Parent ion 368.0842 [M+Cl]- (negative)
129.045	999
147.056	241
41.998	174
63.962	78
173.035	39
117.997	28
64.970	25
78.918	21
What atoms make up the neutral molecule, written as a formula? C16H19N3O3S. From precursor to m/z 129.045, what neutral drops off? C8H14ClNO3S. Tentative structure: N(C(=O)c1ccnc2ccncc12)C1CCS(=O)(=O)C(C)(C)C1. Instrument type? Orbitrap ID-X. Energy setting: NCE 60.
